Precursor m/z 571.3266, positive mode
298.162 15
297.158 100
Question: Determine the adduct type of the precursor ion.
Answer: [2M+Na]+
Question: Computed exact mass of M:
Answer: 274.1681
Question: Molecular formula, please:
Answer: C16H22N2O2
Question: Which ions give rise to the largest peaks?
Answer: 297.158 C16H22N2NaO2+
Question: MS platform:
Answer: Bruker timsTOF Pro 2
Question: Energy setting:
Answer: 20 eV
Question: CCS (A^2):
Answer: 241.5
